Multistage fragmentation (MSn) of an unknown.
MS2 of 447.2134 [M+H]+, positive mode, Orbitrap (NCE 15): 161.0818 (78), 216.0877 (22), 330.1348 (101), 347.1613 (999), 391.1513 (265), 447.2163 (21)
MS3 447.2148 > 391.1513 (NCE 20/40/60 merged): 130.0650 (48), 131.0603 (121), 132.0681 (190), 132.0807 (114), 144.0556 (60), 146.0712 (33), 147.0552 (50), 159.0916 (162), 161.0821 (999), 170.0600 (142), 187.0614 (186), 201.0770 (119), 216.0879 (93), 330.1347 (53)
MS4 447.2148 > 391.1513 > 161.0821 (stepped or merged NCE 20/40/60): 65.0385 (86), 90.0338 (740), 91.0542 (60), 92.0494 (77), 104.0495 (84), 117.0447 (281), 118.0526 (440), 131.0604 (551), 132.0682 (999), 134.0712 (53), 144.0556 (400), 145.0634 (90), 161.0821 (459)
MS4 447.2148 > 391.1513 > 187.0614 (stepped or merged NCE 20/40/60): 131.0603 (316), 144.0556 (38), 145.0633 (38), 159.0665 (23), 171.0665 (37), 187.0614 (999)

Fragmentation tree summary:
C24H27N6O3+ -(C4H8)-> C20H19N6O3+ -(C12H10N2O3)-> C8H9N4+
C24H27N6O3+ -(C4H8)-> C20H19N6O3+ -(C11H12N2O2)-> C9H7N4O+
Give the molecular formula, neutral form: C24H26N6O3
Give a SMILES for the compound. CC(C)(C)OC(=O)NC(Cc1c[nH]c2ccccc12)C(=O)NNc1ncnc2ccccc12
